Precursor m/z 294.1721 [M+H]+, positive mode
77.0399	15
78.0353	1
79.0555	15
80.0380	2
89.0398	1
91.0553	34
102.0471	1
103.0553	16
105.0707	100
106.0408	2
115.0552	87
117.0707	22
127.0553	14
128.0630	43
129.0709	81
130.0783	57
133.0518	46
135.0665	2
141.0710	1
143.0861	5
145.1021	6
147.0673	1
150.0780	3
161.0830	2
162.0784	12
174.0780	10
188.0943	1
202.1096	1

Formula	C17H19N5
Smiles	c1nc(N2CCCC2c2cccc(C)c2)c2cnn(C)c2n1
Instrument	Bruker timsTOF Pro 2
Collision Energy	60 eV
Ccs	168.1
